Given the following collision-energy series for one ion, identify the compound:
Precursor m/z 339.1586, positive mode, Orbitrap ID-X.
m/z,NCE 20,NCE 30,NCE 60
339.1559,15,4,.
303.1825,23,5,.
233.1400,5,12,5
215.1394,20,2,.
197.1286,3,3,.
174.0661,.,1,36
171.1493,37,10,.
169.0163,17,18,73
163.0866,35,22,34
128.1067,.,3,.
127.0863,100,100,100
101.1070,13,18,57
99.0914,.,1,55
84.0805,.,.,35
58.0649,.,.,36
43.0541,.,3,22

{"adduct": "[M+H]+", "formula": "C16H23ClN4O2", "smiles": "Cc1c(Cl)cncc1NC(=O)N1CCCN(C(=O)C(C)C)CC1"}
